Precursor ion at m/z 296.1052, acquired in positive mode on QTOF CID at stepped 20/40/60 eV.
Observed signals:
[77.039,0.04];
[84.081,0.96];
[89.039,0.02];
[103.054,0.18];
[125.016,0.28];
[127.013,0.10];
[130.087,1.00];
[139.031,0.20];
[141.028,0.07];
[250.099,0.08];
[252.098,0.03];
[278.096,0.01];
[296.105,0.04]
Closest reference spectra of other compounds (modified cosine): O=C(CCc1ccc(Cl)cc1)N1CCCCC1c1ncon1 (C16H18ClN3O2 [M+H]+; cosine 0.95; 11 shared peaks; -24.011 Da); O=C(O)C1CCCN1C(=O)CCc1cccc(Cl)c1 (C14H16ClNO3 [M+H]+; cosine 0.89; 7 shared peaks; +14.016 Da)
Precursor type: [M+H]+
Candidate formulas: C8H17F4N3O2S (+0.6 ppm), C15H18ClNO3 (+1.4 ppm), C8H15ClFN7O2 (+6.6 ppm), C8H14F5N3O3 (+8.1 ppm); 35 CHNOPSFCl formulas within 10 ppm
Predicted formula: C15H18ClNO3
Which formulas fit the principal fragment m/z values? 250.099 C14H17ClNO+, 139.031 C8H8Cl+, 130.087 C6H12NO2+, 125.016 C7H6Cl+, 103.054 C8H7+, 84.081 C5H10N+, 77.039 C6H5+
Structure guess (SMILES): O=C(O)C1CCCCN1C(=O)CCc1ccc(Cl)cc1
Any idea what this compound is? (2R)-1-[3-(4-chlorophenyl)propanoyl]piperidine-2-carboxylic acid
